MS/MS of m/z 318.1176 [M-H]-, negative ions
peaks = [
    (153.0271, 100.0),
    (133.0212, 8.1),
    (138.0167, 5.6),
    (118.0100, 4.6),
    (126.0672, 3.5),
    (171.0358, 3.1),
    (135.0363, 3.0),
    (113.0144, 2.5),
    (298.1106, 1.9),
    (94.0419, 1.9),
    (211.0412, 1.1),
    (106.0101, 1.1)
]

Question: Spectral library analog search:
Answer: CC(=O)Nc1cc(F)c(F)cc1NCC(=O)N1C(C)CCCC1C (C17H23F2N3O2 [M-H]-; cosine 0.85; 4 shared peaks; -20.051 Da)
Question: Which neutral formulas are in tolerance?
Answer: C7H17ClF3N9 (+0.4 ppm), C15H15F2N5O (+1.3 ppm), C18H14FN5 (+4.9 ppm), C13H21NO8 (-5.8 ppm), C16H24Cl2FN (-6.6 ppm); 42 CHNOPSFCl formulas within 10 ppm
Question: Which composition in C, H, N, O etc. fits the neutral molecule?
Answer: C15H15F2N5O
Question: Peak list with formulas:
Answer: 171.0358 C10H4FN2-, 153.0271 C7H3F2N2-, 138.0167 C7H2F2N-, 133.0212 C7H2FN2-, 126.0672 C5H8N3O-, 118.0100 C7HFN-
Question: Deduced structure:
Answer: COCc1nc2n(n1)CC(Nc1c(F)cc(C#N)cc1F)CC2
Question: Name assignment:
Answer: 3,5-difluoro-4-{[2-(methoxymethyl)-5H,6H,7H,8H-[1,2,4]triazolo[1,5-a]pyridin-6-yl]amino}benzonitrile
Question: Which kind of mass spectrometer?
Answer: Bruker timsTOF Pro 2
Question: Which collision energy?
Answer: 40 eV
Question: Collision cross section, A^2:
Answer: 175.6
